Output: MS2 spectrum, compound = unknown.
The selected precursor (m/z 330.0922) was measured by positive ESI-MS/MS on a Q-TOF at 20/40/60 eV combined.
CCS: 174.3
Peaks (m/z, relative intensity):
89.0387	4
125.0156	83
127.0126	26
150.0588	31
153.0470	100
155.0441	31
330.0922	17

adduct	[M+H]+
formula	C15H20ClNO3S
smiles	C(C)(C)(C(=O)N1CC(S(=O)(=O)CC)C1)c1cccc(Cl)c1
